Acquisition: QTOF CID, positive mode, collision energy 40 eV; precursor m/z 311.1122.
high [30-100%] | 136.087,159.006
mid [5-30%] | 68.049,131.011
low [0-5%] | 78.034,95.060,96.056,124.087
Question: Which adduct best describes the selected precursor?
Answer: [M+H]+
Question: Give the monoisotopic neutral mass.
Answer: 310.1041
Question: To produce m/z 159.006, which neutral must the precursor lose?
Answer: C7H12N4
Question: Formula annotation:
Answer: C14H13F3N4O
Question: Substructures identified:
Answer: amide; benzene ring; aryl fluoride
Question: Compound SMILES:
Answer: Cc1nnc(CNC(=O)c2cc(F)c(F)cc2F)n1C1CC1
Question: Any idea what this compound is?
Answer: N-[(4-cyclopropyl-5-methyl-4H-1,2,4-triazol-3-yl)methyl]-2,4,5-trifluorobenzamide
